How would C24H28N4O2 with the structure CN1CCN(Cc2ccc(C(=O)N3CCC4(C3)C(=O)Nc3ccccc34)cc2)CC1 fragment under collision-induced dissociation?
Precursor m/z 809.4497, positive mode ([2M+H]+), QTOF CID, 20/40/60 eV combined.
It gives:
217.1340 / 6 C13H17N2O+
277.1343 / 2 C18H17N2O+
305.1285 / 10 C19H17N2O2+
405.2295 / 100 C24H29N4O2+
